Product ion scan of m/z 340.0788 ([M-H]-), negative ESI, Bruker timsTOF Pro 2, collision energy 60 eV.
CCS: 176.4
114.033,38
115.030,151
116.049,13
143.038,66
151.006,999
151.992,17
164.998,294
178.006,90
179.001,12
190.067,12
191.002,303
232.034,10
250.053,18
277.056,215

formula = C14H14ClF2N5O
smiles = O=C(CC1CCC(F)(F)C1)Nc1cc(Cl)ccc1-c1nnn[nH]1
